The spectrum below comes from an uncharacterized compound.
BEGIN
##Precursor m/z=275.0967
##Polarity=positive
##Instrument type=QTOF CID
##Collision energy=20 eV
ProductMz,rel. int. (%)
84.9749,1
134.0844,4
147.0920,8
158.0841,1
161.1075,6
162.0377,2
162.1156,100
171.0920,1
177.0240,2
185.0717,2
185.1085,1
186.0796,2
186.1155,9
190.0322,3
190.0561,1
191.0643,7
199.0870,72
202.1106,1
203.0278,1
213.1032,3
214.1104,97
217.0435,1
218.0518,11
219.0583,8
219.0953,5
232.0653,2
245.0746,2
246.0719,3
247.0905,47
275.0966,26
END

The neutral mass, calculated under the [M+H]+ assumption, is 275.0967 - 1.0073 = 274.0894 Da.
31 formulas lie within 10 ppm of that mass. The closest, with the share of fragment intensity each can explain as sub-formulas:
C13H14N4OS +2.2 ppm, 96%
C7H17Cl2FN6 +6.7 ppm, 74%
C15H15ClN2O +7.8 ppm, 79%
C14H15N2O2P +8.4 ppm, 77%
C7H14ClF3N6 -9.6 ppm, 48%
Assigned: C13H14N4OS; ppm error +2.2; rings + double bonds 9.
Fragment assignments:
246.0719 C12H12N3OS+, loss of CH3N
162.1156 C10H14N2+, loss of C3HN2OS
161.1075 C10H13N2+, loss of C3H2N2OS
147.0920 C9H11N2+, loss of C4H4N2OS
134.0844 C8H10N2+, loss of C5H5N2OS
The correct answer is 1-ethyl-4-(1,2,3-thiadiazole-4-carbonyl)-1,2,3,4-tetrahydroquinoxaline, C13H14N4OS, SMILES c1ccc2c(c1)N(CC)CCN2C(=O)c1csnn1.
